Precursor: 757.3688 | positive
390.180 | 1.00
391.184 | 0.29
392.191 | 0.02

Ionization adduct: [2M+Na]+. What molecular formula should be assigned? C21H25N3O3. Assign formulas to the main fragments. 390.180 C21H25N3NaO3+. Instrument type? Bruker timsTOF Pro 2. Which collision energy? 40 eV. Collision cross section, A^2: 277.8.
